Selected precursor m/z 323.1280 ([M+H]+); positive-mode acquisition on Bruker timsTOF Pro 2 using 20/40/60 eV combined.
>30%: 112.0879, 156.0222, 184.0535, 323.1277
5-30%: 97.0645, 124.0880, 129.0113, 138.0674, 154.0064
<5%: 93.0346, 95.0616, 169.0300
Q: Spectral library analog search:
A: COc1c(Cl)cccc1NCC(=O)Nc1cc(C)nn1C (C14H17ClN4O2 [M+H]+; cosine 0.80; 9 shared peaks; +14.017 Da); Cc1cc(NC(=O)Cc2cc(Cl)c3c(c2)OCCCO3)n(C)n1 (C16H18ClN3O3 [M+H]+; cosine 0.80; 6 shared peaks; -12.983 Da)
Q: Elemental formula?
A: C15H19ClN4O2
Q: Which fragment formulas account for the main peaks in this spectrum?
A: 184.0535 C9H11ClNO+, 156.0222 C7H7ClNO+, 154.0064 C7H5ClNO+, 129.0113 C6H6ClO+, 112.0879 C5H10N3+
Q: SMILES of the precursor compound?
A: c1(OCC)c(Cl)cccc1NCC(=O)Nc1cc(C)nn1C
